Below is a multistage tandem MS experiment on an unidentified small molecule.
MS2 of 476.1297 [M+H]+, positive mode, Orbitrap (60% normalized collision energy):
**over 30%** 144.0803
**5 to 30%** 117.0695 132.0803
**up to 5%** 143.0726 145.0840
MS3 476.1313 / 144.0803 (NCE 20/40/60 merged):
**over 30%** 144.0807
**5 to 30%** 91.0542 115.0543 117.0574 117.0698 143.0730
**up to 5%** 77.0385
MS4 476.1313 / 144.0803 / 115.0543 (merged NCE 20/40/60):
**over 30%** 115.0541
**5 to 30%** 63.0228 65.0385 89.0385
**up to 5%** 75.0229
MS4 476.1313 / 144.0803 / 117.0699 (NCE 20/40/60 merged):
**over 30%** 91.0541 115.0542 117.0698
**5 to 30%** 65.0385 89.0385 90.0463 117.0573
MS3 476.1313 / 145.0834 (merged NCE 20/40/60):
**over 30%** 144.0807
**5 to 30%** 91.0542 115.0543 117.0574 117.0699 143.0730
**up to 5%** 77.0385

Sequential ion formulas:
C22H26N3O5S2+, minus C12H16N2O5S2 gives C10H10N+, minus CH3N gives C9H7+
C22H26N3O5S2+, minus C12H16N2O5S2 gives C10H10N+, minus CHN gives C9H9+
- What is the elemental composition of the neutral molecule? C22H25N3O5S2
- What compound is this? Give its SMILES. CC(=O)Nc1ccc(S(=O)(=O)C2CS(=O)(=O)CC2NCCc2c[nH]c3ccccc23)cc1
